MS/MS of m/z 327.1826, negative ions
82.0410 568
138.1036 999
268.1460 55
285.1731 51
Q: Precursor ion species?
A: [M-H]-
Q: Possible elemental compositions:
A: C18H24N4O2 (-0.2 ppm), C13H27F3N4S (-3.0 ppm), C13H24F4N4O (+3.8 ppm), C17H29ClN2O2 (-5.7 ppm), C18H29FO2S (+8.1 ppm); 29 CHNOPSFCl formulas within 10 ppm
Q: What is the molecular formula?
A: C18H24N4O2
Q: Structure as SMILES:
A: CC(=O)NC(CC(=O)Nc1ccnn1CC(C)C)c1ccccc1
Q: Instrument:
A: Bruker timsTOF Pro 2
Q: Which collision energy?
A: 40 eV
Q: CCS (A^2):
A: 182.2
